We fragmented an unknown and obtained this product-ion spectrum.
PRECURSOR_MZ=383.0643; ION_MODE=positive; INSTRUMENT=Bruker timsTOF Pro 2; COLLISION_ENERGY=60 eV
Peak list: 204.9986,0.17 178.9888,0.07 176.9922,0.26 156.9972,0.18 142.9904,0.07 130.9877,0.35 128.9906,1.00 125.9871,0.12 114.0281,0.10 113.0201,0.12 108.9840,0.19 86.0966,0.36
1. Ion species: [M+H]+
2. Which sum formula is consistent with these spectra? C14H17ClF2N2O4S
3. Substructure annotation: amide, sulfonamide, benzene ring, piperidine, aryl chloride
4. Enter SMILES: O=C(CNS(=O)(=O)c1ccc(OC(F)F)c(Cl)c1)N1CCCCC1
5. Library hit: 3-chloro-4-(difluoromethoxy)-N-[2-oxo-2-(piperidin-1-yl)ethyl]benzene-1-sulfonamide
